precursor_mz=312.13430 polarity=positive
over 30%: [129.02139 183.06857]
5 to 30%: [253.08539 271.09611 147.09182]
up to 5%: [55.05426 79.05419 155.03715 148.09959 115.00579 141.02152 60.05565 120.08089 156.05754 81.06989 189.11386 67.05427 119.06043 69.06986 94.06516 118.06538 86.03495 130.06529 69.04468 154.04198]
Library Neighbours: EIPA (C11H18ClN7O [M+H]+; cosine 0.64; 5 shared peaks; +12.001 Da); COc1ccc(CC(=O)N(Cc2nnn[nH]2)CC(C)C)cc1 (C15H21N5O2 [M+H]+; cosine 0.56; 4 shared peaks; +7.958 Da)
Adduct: [M+H]+
Candidate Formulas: C8H19FN7O3P (-0.3 ppm), C15H19F2N3S (+0.8 ppm), C10H23ClN5O2P (-2.5 ppm), C12H18ClN7O (+2.9 ppm); 17 CHNOPSFCl formulas within 5 ppm
Formula: C12H18ClN7O
Fragments: 253.08539 C11H14ClN4O+; 55.05426 C4H7+
Rdbe: 7
Class: Organoheterocyclic compounds > Diazines > Pyrazines
Groups: guanidine, aryl chloride
Name: n,n-hexamethyleneamiloride
Smiles: NC(N)=NC(=O)c1nc(Cl)c(N2CCCCCC2)nc1N
Instrument: Orbitrap ID-X
Collision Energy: NCE 60
